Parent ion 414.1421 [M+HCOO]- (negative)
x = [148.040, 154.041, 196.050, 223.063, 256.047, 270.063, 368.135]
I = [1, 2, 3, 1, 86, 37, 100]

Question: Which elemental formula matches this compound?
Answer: C18H19N5O4
Question: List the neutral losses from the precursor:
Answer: CH2O2 (formic acid from the adduct) to 368.135
Question: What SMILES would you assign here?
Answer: O=c1c2cnn(-c3ccccc3[N+](=O)[O-])c2ncn1CC1(O)CCCCC1
Question: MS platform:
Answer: Bruker timsTOF Pro 2
Question: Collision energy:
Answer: stepped 20/40/60 eV
Question: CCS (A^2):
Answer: 270.1
